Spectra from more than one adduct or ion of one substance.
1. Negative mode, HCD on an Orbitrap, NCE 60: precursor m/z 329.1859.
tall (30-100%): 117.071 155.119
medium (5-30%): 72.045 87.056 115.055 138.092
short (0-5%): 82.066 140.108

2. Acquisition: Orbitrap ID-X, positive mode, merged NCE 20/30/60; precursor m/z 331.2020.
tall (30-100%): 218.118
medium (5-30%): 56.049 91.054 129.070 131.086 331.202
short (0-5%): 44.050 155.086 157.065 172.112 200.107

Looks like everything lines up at 330.1932 from 329.1859 as [M-H]-, 330.1947 from 331.2020 as [M+H]+ neutral.
Question: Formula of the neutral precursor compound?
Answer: C19H26N2O3
Question: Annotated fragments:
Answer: from the [M+H]+ precursor, 218.118 C13H16NO2+, 131.086 C10H11+, 129.070 C10H9+, 91.054 C7H7+, 56.049 C3H6N+
Question: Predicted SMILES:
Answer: CC(C(=O)NC1CCCC1)N1CC(C(=O)O)C(c2ccccc2)C1
